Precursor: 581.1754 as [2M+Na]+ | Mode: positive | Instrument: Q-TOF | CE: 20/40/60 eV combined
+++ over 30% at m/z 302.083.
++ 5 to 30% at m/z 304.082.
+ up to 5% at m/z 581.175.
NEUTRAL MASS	279.0929
FORMULA	C14H17NO3S
